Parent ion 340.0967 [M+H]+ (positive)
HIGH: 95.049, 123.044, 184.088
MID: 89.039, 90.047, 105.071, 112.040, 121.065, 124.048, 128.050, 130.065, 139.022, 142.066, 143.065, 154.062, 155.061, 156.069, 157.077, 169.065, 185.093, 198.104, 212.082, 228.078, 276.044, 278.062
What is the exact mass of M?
339.0889
Which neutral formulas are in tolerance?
C9H20F2NO8P (-0.1 ppm), C14H17N3O5S (+1.6 ppm), C9H18ClN7O3S (+4.1 ppm); 86 CHNOPSFCl formulas within 10 ppm
Top-ranked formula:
C14H17N3O5S
Best-matching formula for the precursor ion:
C14H18N3O5S+
Note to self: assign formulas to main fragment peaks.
278.062 C12H12N3O3S+; 276.044 C12H10N3O3S+; 154.062 C6H8N3O2+; 139.022 C7H7OS+; 121.065 C8H9O+; 105.071 C8H9+; 90.047 C7H6+; 89.039 C7H5+
Which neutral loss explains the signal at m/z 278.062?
C2H6O2
Which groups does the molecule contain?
ester; methoxy; sulfonamide; benzene ring; pyrazole
Translate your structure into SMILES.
COCc1cccc(S(=O)(=O)Nc2cc(C(=O)OC)nn2C)c1
Instrument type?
Bruker timsTOF Pro 2
Which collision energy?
40 eV
CCS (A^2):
174.1
